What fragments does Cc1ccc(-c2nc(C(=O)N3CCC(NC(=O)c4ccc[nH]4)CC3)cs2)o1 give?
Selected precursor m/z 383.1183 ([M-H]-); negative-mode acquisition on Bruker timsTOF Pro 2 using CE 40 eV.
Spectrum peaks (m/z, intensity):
Tall (above 30% of base peak): m/z 66.0353; 109.0406; 163.0878; 175.0876; 192.1144; 383.1184
Medium (5-30%): m/z 164.0166; 183.0611; 210.0622; 211.0739
Short (below 5%): m/z 108.0484; 161.0719; 164.0854; 183.0544; 211.0710; 276.0826
